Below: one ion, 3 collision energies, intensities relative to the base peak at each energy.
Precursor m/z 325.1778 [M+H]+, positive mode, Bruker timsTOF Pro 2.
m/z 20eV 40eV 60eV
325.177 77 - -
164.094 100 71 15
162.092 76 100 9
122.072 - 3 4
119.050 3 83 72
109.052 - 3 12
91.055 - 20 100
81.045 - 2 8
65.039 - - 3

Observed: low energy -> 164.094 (C7H10N5+) base peak; high energy -> 91.055 (C7H7+) base peak.
Fragments: 164.094 C7H10N5+, 162.092 C10H12NO+, 119.050 C8H7O+, 91.055 C7H7+
Formula: C17H20N6O
Smiles: n1c(C)c(C)c(NCCNC(=O)c2cccc(C)c2)n2ncnc12
